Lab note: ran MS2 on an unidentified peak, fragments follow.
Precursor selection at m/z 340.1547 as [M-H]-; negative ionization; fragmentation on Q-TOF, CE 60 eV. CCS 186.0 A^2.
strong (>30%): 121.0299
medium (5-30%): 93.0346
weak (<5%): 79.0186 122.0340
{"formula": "C20H23NO4", "smiles": "Cc1cc(C)c(OCC(=O)N2CCOc3cc(O)ccc3C2)c(C)c1", "name": "1-(8-hydroxy-2,3,4,5-tetrahydro-1,4-benzoxazepin-4-yl)-2-(2,4,6-trimethylphenoxy)ethan-1-one"}
